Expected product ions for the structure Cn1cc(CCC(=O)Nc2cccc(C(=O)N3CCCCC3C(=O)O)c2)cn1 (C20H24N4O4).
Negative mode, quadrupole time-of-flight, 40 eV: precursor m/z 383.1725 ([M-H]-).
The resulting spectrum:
339.184 26 [C19H23N4O2-]
337.168 30 [C19H21N4O2-]
311.188 6 [C18H23N4O-]
254.093 3 [C14H12N3O2-]
228.114 5 [C13H14N3O-]
203.120 100 [C12H15N2O-]
201.104 20 [C12H13N2O-]
199.089 3 [C12H11N2O-]
175.124 12 [C11H15N2-]
159.057 2 [C9H7N2O-]
135.056 3 [C7H7N2O-]
92.050 3 [C6H6N-]
CCS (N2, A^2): 190.7
